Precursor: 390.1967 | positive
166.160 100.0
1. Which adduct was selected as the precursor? [M+H]+
2. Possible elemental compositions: C19H27N5O2S (+2.3 ppm), C24H24FN3O (-2.4 ppm), C15H27N5O7 (-4.2 ppm), C13H32N3O8P (-8.4 ppm); 77 CHNOPSFCl formulas within 10 ppm
3. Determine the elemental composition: C19H27N5O2S
4. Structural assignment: CS(=O)(=O)c1ccc(-n2nnnc2CN2CCCC3(CCCCC3)C2)cc1
5. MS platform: Bruker timsTOF Pro 2
6. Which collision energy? 40 eV
7. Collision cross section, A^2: 204.8
